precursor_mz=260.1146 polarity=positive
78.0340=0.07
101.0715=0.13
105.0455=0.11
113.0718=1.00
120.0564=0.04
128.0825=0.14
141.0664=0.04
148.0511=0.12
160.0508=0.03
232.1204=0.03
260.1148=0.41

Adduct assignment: [M+H]+
Which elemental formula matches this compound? C12H13N5O2
Structure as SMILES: O=C1NCCCN1Cc1nc(-c2ccccn2)no1
Which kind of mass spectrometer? Bruker timsTOF Pro 2
Collision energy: 20/40/60 eV combined
Collision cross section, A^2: 159.1
